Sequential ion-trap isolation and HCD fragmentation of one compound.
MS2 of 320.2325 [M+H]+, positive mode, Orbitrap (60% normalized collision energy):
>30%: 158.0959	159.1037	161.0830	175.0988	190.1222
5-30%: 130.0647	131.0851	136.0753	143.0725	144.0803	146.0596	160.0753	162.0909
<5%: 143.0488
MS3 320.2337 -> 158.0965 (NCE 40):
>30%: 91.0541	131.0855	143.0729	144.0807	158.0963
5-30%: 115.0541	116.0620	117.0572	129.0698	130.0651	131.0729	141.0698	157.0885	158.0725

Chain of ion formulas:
C18H30N3O2+ -(C7H18N2O2)-> C11H12N+
Q: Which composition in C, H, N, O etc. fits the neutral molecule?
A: C18H29N3O2
Q: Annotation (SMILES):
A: COc1c(N)ccc2c1CCCC(N1CCN(CCO)CC1)C2
